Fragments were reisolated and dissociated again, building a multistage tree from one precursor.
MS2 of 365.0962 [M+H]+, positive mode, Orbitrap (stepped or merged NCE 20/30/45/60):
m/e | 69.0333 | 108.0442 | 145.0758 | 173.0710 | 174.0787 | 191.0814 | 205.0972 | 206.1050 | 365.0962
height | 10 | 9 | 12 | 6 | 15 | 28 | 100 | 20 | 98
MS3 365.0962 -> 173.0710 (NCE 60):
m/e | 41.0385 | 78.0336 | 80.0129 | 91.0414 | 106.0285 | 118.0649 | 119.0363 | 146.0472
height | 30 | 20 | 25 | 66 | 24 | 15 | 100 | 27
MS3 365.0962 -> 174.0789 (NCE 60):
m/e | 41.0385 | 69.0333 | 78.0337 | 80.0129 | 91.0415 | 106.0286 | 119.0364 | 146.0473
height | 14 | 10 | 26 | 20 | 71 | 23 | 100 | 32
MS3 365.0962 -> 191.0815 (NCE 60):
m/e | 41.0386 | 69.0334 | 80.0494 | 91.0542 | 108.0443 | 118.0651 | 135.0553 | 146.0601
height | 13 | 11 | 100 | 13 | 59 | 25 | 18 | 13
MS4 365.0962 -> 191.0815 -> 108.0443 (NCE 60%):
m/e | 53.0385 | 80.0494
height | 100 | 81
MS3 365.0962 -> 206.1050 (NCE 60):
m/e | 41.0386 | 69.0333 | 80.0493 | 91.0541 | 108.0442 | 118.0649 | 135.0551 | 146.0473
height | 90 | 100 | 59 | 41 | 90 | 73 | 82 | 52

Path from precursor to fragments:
C17H18FN2O4S+ -(C7H9FO3S)-> C10H9N2O+
C17H18FN2O4S+ -(C7H8FO3S)-> C10H10N2O+
C17H18FN2O4S+ -(C7H7FO2S)-> C10H11N2O2+
C17H18FN2O4S+ -(C6H4FO2S)-> C11H14N2O2+
Question: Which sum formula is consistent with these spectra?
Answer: C17H17FN2O4S
Question: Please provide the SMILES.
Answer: COc1ccc(NS(=O)(=O)c2ccccc2F)cc1N1CCCC1=O
